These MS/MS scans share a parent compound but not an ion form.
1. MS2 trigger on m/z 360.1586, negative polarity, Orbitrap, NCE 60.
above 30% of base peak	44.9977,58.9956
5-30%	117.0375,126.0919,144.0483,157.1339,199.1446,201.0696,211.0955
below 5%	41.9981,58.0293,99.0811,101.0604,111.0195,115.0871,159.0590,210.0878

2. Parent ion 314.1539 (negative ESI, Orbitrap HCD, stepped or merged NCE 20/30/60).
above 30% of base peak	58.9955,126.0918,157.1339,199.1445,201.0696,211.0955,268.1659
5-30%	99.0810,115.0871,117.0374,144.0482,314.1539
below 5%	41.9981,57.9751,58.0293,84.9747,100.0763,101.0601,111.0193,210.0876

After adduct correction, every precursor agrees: 315.1604 from 360.1586 as [M+HCOO]-, 315.1612 from 314.1539 as [M-H]-.
Q: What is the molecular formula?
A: C14H25N3O3S
Q: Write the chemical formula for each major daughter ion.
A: from the [M+HCOO]- precursor, 199.1446 C10H19N2O2-; 157.1339 C8H17N2O-; 144.0483 C6H10NOS-; 126.0919 C7H12NO-; 58.9956 C2H3S-
Q: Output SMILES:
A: CC(=O)NCCCNC(=O)C1CSCN1C(=O)C(C)(C)C
